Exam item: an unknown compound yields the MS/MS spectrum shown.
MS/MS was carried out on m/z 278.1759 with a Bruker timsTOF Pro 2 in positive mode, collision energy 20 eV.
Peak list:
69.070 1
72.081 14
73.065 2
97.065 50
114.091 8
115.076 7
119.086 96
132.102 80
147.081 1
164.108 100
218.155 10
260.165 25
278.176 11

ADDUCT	[M+H]+
FORMULA	C16H23NO3
SMILES	CCC(C)(CC(=O)O)NC(=O)Cc1cc(C)ccc1C
